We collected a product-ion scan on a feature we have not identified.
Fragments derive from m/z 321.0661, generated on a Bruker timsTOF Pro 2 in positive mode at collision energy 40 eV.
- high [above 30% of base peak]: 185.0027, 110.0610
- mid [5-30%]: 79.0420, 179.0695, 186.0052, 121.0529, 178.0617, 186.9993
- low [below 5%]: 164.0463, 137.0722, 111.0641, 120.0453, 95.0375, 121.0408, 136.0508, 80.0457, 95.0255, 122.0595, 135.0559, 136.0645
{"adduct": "[M+H]+", "precursor_ion": "C13H13N4O4S+", "formula": "C13H12N4O4S", "rdbe": "10", "groups": "sulfonamide; pyridine; furan", "smiles": "Cc1cc(-c2nnc(NS(=O)(=O)c3cccnc3)o2)c(C)o1"}
